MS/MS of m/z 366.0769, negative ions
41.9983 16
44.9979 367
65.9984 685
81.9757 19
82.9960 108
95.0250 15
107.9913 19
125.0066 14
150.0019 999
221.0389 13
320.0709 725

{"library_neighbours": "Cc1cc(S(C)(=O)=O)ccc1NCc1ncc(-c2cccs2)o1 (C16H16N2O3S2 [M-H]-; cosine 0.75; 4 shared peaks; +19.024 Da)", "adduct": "[M+HCOO]-", "formula": "C14H15N3O4S", "fragments": "320.0709 C14H14N3O4S-; 150.0019 C7H4NOS-; 65.9984 C3NO-", "smiles": "NC(=O)C1(O)CCN(C(=O)c2cc(-c3cccs3)on2)CC1", "instrument": "Orbitrap ID-X, MSn scans merged into one pseudo-MS2", "collision_energy": "merged NCE 15/20/40/60"}
